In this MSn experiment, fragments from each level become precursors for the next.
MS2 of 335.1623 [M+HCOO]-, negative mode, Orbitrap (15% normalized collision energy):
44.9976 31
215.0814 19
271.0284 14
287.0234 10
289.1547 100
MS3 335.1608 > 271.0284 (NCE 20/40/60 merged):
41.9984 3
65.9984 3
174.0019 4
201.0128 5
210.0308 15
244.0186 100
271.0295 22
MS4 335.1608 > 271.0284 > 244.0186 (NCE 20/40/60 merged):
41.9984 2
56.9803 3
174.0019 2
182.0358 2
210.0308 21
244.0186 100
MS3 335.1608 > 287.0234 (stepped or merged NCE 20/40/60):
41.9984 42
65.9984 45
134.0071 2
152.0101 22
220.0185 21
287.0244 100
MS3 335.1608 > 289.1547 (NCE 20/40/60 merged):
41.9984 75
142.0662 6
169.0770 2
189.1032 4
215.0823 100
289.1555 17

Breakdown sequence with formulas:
C17H23N2O5- -(CH2O2)-> C16H21N2O3-
What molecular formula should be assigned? C16H22N2O3. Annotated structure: c12ccccc1c(CC(CO)NC(=O)OC(C)(C)C)c[nH]2. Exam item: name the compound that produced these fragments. Boc-d-tryptophanol.
